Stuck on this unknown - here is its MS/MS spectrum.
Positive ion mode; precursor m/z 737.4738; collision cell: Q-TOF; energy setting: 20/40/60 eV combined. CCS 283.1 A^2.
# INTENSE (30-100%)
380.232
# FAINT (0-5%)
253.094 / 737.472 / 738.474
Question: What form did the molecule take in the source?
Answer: [2M+Na]+
Question: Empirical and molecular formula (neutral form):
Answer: C21H31N3O2
Question: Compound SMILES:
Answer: CC1CCC(NC(=O)NCCCC(=O)N2Cc3ccccc3C2)CC1C
